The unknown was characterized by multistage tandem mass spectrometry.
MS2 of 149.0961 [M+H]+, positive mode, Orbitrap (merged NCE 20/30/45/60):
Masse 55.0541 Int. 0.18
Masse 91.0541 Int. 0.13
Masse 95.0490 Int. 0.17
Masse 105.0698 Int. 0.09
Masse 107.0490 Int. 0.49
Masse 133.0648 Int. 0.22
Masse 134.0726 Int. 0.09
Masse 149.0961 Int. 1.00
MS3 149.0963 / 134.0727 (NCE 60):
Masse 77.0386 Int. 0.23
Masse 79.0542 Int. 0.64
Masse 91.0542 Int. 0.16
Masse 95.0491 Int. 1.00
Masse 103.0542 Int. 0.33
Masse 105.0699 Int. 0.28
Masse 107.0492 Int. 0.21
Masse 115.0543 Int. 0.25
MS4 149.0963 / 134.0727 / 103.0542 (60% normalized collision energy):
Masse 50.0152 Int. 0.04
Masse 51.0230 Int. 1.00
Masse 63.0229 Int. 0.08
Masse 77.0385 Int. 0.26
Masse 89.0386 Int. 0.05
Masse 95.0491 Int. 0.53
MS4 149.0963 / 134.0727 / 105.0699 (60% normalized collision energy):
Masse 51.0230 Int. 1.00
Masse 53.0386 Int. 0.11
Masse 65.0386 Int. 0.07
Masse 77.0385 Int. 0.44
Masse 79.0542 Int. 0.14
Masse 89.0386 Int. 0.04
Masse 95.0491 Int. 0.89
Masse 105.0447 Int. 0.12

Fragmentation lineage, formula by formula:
C10H13O+, minus CH3 gives C9H10O+, minus CH3O gives C8H7+
C10H13O+, minus CH3 gives C9H10O+, minus CHO gives C8H9+
{"formula": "C10H12O", "class": "Hydrocarbon derivatives / Tropones", "smiles": "CC(C)c1cccc(=O)cc1", "name": "Nezukone"}
